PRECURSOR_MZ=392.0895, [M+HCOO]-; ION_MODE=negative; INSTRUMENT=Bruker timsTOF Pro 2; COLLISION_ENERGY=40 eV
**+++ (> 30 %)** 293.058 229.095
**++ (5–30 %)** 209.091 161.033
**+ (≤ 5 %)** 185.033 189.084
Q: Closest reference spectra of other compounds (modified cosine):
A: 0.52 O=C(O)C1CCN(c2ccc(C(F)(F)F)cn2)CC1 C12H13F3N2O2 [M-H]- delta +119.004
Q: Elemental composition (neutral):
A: C14H16F3N3O2S
Q: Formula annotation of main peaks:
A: 293.058 C11H12F3N2O2S-
Q: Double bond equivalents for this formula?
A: 7
Q: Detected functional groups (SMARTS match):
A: nitrile; sulfonamide; pyridine; trifluoromethyl
Q: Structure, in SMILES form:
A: CC(C1CC1)N(CCC#N)S(=O)(=O)c1ccc(C(F)(F)F)nc1
